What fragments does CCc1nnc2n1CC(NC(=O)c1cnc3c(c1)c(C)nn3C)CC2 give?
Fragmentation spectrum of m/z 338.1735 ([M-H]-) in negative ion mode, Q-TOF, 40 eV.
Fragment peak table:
# Strong, over 30%
146.072 [C8H8N3-]; 148.088 [C8H10N3-]
# Medium, 5 to 30%
95.049; 109.065; 110.071 [C5H8N3-]; 122.075; 191.092 [C9H11N4O-]; 338.175 [C17H20N7O-]
# Weak, up to 5%
108.057 [C5H6N3-]; 134.072 [C7H8N3-]; 189.080 [C9H9N4O-]; 229.108 [C12H13N4O-]
